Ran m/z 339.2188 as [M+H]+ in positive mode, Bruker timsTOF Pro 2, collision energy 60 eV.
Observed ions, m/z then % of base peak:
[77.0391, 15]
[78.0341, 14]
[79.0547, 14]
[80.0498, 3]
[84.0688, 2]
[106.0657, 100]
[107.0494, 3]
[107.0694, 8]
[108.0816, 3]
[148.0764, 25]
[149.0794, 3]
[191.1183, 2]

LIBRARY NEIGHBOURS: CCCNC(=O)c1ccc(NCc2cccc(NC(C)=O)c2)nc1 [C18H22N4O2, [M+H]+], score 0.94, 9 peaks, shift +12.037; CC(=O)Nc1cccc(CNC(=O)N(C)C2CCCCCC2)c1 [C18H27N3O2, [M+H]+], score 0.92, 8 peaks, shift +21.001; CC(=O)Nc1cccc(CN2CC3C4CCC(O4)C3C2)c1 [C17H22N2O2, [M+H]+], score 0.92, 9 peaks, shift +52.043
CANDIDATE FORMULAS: C17H35FOS2 (+0.6 ppm), C20H26N4O (+2.5 ppm), C15H32FN2O3P (-5.7 ppm); 24 CHNOPSFCl formulas within 10 ppm
FORMULA: C20H26N4O
PRECURSOR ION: C20H27N4O+
FRAGMENTS: 148.0764 C9H10NO+, 106.0657 C7H8N+, 79.0547 C6H7+, 78.0341 C5H4N+, 77.0391 C6H5+
SMILES: CC(=O)Nc1cccc(CN2CCN(C(C)c3cccnc3)CC2)c1
NAME: N-[3-({4-[1-(pyridin-3-yl)ethyl]piperazin-1-yl}methyl)phenyl]acetamide
